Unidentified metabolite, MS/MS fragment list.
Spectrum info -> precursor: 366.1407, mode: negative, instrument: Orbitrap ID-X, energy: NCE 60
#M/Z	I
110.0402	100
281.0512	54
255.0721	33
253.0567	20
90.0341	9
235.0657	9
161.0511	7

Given [M-H]-, one obtains M = 366.1407 + 1.0073 = 367.1480 Da.
formula_candidates=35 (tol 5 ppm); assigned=C21H19F2N3O; error=-4.5 ppm; rdbe=13
Taking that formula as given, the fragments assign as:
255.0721 C15H9F2N2-, loss of C6H9NO
253.0567 C15H7F2N2-, loss of C6H11NO
235.0657 C15H8FN2-, loss of C6H10FNO
110.0402 C6H5FN-, loss of C15H13FN2O
90.0341 C6H4N-, loss of C15H14F2N2O
Portions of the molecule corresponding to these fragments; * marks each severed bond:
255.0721 *c1cnc2ccc(F)cc2c1Nc1cccc(F)c1
253.0567 *c1cnc2ccc(F)cc2c1Nc1cccc(F)c1
110.0402 *Nc1cccc(F)c1
90.0341 *Nc1cccc(*)c1
Everything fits O=C(c1cnc2ccc(F)cc2c1Nc1cccc(F)c1)N1CCCCC1, a C21H19F2N3O molecule.
